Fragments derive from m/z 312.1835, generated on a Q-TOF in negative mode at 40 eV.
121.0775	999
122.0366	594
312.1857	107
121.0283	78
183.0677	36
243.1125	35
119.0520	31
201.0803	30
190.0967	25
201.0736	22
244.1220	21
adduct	[M-H]-
neutral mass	313.1903
formula	C17H23N5O
smiles	CCc1nnc(C)cc1C(=O)Nc1cnn(C2CCCC2)c1C
name	N-(1-cyclopentyl-5-methyl-1H-pyrazol-4-yl)-3-ethyl-6-methylpyridazine-4-carboxamide
